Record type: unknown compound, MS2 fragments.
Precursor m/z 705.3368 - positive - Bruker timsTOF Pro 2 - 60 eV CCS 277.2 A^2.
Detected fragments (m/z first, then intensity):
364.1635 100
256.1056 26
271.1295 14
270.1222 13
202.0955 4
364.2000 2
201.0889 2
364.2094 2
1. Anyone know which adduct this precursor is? [2M+Na]+
2. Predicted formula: C19H23N3O3
3. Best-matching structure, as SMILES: c1cc(N2CCOCC2)cnc1NC(=O)C(CC)Oc1ccccc1
4. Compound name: N-[5-(morpholin-4-yl)pyridin-2-yl]-2-phenoxybutanamide
